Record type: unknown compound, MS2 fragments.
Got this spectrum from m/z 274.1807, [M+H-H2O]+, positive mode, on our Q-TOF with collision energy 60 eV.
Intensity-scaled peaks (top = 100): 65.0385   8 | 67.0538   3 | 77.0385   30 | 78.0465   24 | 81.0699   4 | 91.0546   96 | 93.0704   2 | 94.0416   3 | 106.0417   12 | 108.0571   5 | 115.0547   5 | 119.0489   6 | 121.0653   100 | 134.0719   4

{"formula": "C17H25NO3", "smiles": "COc1cccc(CC(C)NC(=O)CC2(O)CCCC2)c1"}
